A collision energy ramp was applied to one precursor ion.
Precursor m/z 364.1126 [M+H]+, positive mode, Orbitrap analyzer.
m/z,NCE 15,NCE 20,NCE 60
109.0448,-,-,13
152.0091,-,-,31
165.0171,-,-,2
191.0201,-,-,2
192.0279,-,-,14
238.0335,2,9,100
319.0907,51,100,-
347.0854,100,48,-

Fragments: 347.0854 C17H16FN2O3S+; 319.0907 C16H16FN2O2S+; 192.0279 C10H7FNS+; 109.0448 C7H6F+
Formula: C17H18FN3O3S
Smiles: CC1OCCN(C(=O)c2csc(Cc3ccccc3F)n2)C1C(N)=O
